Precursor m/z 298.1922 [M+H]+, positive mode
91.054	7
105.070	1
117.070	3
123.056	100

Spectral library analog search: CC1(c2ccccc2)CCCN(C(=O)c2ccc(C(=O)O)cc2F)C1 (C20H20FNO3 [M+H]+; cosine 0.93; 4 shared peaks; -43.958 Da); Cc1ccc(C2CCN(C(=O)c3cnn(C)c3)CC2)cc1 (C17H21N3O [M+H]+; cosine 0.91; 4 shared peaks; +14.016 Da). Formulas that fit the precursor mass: C10H25ClFN7 (+1.8 ppm), C18H23N3O (+2.7 ppm), C12H25F2N3O3 (-5.0 ppm), C13H29FNO3P (-6.7 ppm), C14H29ClFNO2 (-7.3 ppm); 14 CHNOPSFCl formulas within 10 ppm. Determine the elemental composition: C18H23N3O. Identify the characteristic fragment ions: 91.054 = benzyl/tropylium. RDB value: 9. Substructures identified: amide; benzene ring; pyrrolidine; pyrazole. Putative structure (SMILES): Cc1cc(C(=O)N2CCCC2(C)Cc2ccccc2)nn1C. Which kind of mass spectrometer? Bruker timsTOF Pro 2. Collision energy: 40 eV. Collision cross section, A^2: 169.7.
